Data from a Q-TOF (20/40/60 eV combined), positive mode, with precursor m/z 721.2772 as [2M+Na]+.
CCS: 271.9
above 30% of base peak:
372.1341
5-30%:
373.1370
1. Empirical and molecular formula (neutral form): C17H20FN3O4
2. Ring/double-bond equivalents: 9
